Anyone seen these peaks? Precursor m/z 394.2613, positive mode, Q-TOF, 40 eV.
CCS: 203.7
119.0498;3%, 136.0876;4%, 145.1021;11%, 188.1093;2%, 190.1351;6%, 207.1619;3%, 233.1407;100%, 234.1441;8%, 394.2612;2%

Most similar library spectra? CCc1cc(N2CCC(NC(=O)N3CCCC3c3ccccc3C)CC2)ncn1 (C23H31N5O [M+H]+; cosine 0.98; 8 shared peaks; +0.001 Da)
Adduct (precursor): [M+H]+
Mass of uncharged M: 393.2529
Deduce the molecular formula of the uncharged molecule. C23H31N5O
Which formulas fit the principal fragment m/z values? 233.1407 C12H17N4O+; 190.1351 C11H16N3+; 145.1021 C11H13+
Canonical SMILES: CCc1cc(N2CCC(NC(=O)N3CCCC3c3cccc(C)c3)CC2)ncn1
